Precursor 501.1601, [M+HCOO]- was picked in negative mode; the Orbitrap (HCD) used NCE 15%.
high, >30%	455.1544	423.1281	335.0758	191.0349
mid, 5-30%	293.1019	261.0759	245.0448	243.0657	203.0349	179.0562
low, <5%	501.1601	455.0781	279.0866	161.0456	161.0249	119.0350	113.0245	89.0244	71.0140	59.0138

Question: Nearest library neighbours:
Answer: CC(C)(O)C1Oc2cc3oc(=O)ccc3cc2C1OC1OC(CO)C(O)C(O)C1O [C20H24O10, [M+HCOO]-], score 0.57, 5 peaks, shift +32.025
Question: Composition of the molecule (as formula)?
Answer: C21H28O11
Question: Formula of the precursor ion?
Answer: C22H29O13-
Question: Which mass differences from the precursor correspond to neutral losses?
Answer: CH2O2 (formic acid from the adduct) to 455.1544
Question: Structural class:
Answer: Fatty Acyls / Fatty acyl glycosides
Question: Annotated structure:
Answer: COc1cc2oc(=O)ccc2cc1C(OC1OC(CO)C(O)C(O)C1O)C(O)C(C)(C)O
